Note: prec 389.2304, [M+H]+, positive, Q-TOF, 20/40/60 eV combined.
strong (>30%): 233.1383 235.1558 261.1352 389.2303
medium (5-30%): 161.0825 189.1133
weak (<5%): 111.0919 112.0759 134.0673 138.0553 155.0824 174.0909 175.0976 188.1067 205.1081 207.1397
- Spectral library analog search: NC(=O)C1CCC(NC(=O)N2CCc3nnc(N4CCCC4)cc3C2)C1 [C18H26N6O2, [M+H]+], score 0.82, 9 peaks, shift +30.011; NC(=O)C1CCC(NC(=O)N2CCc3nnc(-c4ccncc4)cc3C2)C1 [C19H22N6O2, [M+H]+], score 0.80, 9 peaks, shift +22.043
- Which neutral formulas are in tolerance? C12H34ClN8O2P (+0.1 ppm), C19H28N6O3 (+2.2 ppm), C13H33FN6O4S (-9.5 ppm); 61 CHNOPSFCl formulas within 10 ppm
- Which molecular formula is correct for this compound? C19H28N6O3
- Any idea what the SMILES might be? NC(=O)C1CCC(NC(=O)N2CCc3nnc(N4CCCOCC4)cc3C2)C1
